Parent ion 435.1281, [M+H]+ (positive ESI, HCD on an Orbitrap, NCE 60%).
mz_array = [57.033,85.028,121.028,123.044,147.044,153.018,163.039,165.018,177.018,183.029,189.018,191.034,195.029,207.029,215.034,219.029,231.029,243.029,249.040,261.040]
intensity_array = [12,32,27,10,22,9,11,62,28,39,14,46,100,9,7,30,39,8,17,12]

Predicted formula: C21H22O10
Top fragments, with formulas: 231.029 C12H7O5+; 195.029 C9H7O5+; 191.034 C10H7O4+; 183.029 C8H7O5+; 165.018 C8H5O4+
Based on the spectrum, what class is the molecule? Phenylpropanoids and polyketides > Flavonoids > Flavonoid glycosides
What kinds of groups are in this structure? ketone, phenol, alcohol, benzene ring
Compound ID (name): Naringenin-6-C-glucoside
In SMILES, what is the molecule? O=C1CC(c2ccc(O)cc2)Oc2cc(O)c(C3OC(CO)C(O)C(O)C3O)c(O)c21
